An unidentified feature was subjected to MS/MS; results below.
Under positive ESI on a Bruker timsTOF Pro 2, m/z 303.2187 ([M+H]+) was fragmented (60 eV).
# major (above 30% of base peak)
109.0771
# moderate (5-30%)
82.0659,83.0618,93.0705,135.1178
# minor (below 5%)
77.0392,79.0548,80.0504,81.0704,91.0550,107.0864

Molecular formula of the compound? C17H26N4O
Identify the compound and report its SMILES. CC(NC(=O)NC12CC3CC(CC(C3)C1)C2)c1ccn(C)n1
